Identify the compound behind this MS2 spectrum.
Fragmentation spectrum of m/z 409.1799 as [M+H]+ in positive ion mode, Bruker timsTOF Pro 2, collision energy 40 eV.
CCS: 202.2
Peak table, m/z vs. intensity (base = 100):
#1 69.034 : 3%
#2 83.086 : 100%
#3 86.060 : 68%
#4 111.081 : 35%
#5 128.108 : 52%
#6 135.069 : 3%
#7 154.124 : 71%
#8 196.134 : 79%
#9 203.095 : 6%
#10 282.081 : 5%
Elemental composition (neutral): C20H28N2O5S. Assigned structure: C1CCCCC1C(=O)NC(C)CC(=O)N1CCOc2ccc(S(C)(=O)=O)cc21.
